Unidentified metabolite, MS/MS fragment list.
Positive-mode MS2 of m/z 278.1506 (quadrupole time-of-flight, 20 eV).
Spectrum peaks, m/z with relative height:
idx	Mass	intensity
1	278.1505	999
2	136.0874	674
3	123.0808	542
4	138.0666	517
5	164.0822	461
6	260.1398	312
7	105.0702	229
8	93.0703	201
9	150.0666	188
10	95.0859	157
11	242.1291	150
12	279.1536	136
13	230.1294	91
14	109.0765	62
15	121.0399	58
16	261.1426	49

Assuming [M+H]+, what neutral mass results? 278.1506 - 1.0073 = 277.1433 Da.
Formula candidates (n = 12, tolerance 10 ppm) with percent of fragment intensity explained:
C14H19N3O3 +2.5 ppm, 91%
C8H20N7O2P +6.2 ppm, 62%
C12H16FN7 -6.5 ppm, 35%
Final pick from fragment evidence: C14H19N3O3, at +2.5 ppm, RDBE 7.
Fragment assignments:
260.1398 C14H18N3O2+, loss of water (H2O)
164.0822 C8H10N3O+, loss of C6H10O2
138.0666 C6H8N3O+, loss of C8H12O2
136.0874 C7H10N3+, loss of C7H10O3
123.0808 C8H11O+, loss of C6H9N3O2
105.0702 C8H9+, loss of C6H11N3O3
93.0703 C7H9+, loss of C7H11N3O3
Give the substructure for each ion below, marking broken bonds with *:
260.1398 *C1CC(NC(=O)c2cc(C)ncn2)C12CCOCC2
164.0822 *CC(*)NC(=O)c1cc(C)ncn1
138.0666 *NC(=O)c1cc(C)ncn1
123.0808 *C1CC(*)C12CCOCC2
This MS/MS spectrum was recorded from Cc1cc(C(=O)NC2CC(O)C23CCOCC3)ncn1, which has the formula C14H19N3O3.
